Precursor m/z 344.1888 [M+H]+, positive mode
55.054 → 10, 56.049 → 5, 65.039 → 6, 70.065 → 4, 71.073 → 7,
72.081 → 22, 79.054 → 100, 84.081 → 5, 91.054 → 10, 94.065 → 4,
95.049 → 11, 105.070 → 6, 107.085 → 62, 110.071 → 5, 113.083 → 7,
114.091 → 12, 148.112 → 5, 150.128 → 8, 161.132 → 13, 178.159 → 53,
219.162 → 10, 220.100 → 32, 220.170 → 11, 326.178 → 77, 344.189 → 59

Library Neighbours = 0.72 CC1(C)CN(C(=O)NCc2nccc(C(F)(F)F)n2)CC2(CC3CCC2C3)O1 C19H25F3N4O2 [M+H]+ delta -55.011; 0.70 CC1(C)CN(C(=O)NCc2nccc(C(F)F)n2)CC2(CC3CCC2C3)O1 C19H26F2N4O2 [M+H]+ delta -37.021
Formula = C17H29NO4S
Smiles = CC(C)S(=O)(=O)CC(=O)N1CC(C)(C)OC2(CC3CCC2C3)C1
Instrument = Orbitrap ID-X, MSn scans merged into one pseudo-MS2
Collision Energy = stepped or merged NCE 20/30/40/60
